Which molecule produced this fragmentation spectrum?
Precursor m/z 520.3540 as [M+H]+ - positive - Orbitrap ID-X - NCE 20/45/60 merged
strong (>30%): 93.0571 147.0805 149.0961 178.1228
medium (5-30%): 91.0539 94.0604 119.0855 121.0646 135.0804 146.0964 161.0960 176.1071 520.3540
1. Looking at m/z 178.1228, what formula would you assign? C11H16NO+
2. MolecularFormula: C32H45N3O3
3. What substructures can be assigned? methoxy, secondary amine, benzene ring
4. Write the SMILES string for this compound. c1(OC)c(Cc2cc(CCNC)ccc2OC)cc(CCNC)cc1Cc1cc(CCNC)ccc1OC
